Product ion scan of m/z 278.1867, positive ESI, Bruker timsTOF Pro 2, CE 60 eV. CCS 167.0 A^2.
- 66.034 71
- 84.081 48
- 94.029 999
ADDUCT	[M+H]+
FORMULA	C15H23N3O2
DIAGNOSTIC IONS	84.081 = tetrahydropyridinium (piperidine type)
SMILES	c1(C(=O)NC2CCN(C(=O)CC(C)C)CC2)cc[nH]c1
